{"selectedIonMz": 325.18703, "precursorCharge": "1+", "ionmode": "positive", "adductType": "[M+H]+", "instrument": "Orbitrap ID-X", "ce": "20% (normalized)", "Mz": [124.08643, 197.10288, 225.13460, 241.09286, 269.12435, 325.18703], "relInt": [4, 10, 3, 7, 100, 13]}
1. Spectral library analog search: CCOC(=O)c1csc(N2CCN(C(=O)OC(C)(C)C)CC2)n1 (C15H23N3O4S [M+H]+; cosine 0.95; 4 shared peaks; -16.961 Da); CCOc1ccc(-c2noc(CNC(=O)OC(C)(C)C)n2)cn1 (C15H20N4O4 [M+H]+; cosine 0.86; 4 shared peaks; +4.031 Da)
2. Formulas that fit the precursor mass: C15H24N4O4 (0.0 ppm), C15H32O3S2 (+1.4 ppm), C15H30ClFN2S (-1.5 ppm), C14H28O8 (+4.1 ppm), C18H23F3N2 (-4.9 ppm); 13 CHNOPSFCl formulas within 5 ppm
3. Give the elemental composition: C15H24N4O4
4. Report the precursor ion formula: C15H25N4O4+
5. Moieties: carbamate, pyrazole
6. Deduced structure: CCOC(=O)n1nc(N)c2c1C(C)(C)N(C(=O)OC(C)(C)C)C2
